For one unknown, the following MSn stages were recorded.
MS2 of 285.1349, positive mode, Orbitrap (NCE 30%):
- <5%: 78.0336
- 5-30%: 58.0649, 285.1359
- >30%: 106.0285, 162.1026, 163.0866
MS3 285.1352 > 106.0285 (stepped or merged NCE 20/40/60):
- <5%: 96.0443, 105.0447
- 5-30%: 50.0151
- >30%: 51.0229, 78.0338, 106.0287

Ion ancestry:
C15H17N4O2+ -(C9H13N3O)-> C6H4NO+
Which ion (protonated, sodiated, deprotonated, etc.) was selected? [M+H]+
Candidate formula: C15H16N4O2
Which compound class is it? Pyridinecarboxylic acids and derivatives
Propose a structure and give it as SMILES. CC(CNC(=O)c1cccnc1)NC(=O)c1cccnc1
Library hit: Nicaraven
